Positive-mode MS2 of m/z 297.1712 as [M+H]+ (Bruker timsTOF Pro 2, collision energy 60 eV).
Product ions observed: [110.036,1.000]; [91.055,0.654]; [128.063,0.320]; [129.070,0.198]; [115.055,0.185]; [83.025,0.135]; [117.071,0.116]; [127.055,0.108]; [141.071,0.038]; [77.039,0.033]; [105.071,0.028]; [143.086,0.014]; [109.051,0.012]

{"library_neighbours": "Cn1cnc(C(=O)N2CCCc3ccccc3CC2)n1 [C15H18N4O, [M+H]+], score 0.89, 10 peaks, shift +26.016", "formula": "C17H20N4O", "fragments": "141.071 C11H9+; 129.070 C10H9+; 128.063 C10H8+; 117.071 C9H9+; 115.055 C9H7+; 110.036 C4H4N3O+; 91.055 C7H7+; 77.039 C6H5+", "diagnostic_ions": "91.055 = benzyl/tropylium; 77.039 = phenyl", "name": "(1R,3R,5S)-8-(1-methyl-1H-1,2,4-triazole-3-carbonyl)-3-phenyl-8-azabicyclo[3.2.1]octane", "smiles": "Cn1cnc(C(=O)N2C3CCC2CC(c2ccccc2)C3)n1"}
